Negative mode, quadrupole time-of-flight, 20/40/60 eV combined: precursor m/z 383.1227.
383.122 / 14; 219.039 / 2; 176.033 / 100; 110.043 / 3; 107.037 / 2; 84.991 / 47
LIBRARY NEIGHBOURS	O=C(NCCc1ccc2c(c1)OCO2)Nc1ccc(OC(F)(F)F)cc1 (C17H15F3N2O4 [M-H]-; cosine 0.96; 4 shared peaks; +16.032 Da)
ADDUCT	[M-H]-
FORMULA	C18H19F3N2O4
GROUPS	methoxy; urea; benzene ring; trifluoromethyl
SMILES	COc1ccc(CCNC(=O)Nc2ccc(OC(F)(F)F)cc2)cc1OC
